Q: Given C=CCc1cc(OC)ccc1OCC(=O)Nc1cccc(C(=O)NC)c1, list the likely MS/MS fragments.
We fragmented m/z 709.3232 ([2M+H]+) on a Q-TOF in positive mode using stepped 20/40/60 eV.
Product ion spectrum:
strong (>30%): 355.166
medium (5-30%): 135.081 151.087 163.076 177.091 324.123
weak (<5%): 121.065 149.097 160.076 191.083
Collision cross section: 264.5
